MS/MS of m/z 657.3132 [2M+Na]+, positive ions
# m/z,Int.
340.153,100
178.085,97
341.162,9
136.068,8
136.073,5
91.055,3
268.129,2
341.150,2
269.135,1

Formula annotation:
C18H23NO4
Which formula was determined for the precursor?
C36H46N2NaO8+
Output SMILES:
C1(CN(CCC(=O)O)C(=O)c2ccc3c(c2)CCC3)CCCO1
Instrument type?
Bruker timsTOF Pro 2
Energy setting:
60 eV
Collision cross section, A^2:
255.9
